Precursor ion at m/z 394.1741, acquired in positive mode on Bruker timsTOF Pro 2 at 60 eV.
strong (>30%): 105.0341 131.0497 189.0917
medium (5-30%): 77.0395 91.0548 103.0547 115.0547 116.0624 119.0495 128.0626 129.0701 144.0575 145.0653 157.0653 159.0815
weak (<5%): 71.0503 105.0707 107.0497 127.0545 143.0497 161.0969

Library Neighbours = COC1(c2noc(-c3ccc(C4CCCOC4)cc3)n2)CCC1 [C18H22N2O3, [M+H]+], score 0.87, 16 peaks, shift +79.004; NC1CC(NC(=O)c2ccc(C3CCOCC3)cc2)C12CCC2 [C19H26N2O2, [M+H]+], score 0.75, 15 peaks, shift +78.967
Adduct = [M+H]+
Formula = C20H22F3N3O2
Fragments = 189.0917 C12H13O2+; 157.0653 C11H9O+; 145.0653 C10H9O+; 131.0497 C9H7O+; 129.0701 C10H9+; 119.0495 C8H7O+; 115.0547 C9H7+; 103.0547 C8H7+
Smiles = Cc1cc2n(n1)C(C(F)(F)F)CCN2C(=O)c1ccc(C2CCCOC2)cc1
Name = 2-methyl-4-[4-(oxan-3-yl)benzoyl]-7-(trifluoromethyl)-4H,5H,6H,7H-pyrazolo[1,5-a]pyrimidine
